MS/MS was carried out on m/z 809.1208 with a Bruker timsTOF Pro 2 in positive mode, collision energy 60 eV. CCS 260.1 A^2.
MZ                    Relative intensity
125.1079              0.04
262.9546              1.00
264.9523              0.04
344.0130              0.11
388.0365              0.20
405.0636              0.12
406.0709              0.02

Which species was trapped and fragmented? [2M+H]+. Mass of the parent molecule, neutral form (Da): 404.0573. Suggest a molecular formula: C17H16ClF3N2O2S. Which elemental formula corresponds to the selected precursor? C34H33Cl2F6N4O4S2+. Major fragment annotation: 125.1079 C7H13N2+. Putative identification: 2-{1-[3-chloro-6-(trifluoromethyl)-1-benzothiophene-2-carbonyl]piperidin-4-yl}acetamide. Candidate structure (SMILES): NC(=O)CC1CCN(C(=O)c2sc3cc(C(F)(F)F)ccc3c2Cl)CC1.
